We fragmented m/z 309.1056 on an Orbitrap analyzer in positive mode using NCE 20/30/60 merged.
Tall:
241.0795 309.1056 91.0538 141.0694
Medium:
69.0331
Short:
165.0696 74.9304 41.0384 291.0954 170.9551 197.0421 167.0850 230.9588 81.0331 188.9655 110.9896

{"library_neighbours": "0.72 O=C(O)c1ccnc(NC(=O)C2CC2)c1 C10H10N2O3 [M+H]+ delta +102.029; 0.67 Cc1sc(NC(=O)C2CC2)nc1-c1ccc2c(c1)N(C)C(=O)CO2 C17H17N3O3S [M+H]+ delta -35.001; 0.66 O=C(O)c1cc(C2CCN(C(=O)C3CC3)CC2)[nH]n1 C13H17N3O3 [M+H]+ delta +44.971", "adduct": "[M+H]+", "neutral_mass": "308.0983", "candidate_formulas": "C18H16N2OS (0.0 ppm), C9H16F4N2O5 (-3.9 ppm), C13H16F4N2S (+4.2 ppm), C20H17ClO (+5.0 ppm); 25 CHNOPSFCl formulas within 5 ppm", "formula": "C18H16N2OS", "fragments": "241.0795 C14H13N2S+, 141.0694 C11H9+, 91.0538 C7H7+, 69.0331 C4H5O+", "smiles": "C(=O)(Nc1ncc(Cc2cccc3ccccc23)s1)C1CC1"}
